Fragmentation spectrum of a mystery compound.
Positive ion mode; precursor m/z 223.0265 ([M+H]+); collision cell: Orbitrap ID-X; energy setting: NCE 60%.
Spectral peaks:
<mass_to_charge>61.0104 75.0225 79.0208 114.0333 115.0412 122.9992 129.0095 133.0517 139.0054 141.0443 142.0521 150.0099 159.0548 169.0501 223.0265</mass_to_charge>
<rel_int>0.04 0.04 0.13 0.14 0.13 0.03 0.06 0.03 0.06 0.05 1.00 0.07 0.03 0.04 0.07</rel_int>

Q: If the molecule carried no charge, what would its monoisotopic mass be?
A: 222.0196
Q: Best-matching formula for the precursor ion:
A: C10H8ClN2O2+
Q: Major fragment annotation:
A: 142.0521 C9H6N2+; 141.0443 C9H5N2+; 75.0225 C6H3+
Q: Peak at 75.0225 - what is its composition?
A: C6H3+
Q: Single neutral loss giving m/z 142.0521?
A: CH2ClO2
Q: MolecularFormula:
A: C10H7ClN2O2
Q: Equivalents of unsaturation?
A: 8
Q: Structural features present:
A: carboxylic acid; benzene ring; pyrazole; aryl chloride
Q: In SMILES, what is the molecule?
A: O=C(O)c1ccn(-c2ccc(Cl)cc2)n1
